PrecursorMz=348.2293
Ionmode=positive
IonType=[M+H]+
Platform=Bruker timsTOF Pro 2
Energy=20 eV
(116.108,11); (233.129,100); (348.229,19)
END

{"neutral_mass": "347.2209", "formula": "C19H29N3O3", "fragments": "233.129 C13H17N2O2+; 116.108 C6H14NO+", "smiles": "COc1cccc(N2CCC(CNC(=O)N3CCOC(C)(C)C3)C2)c1", "name": "N-{[1-(3-methoxyphenyl)pyrrolidin-3-yl]methyl}-2,2-dimethylmorpholine-4-carboxamide"}
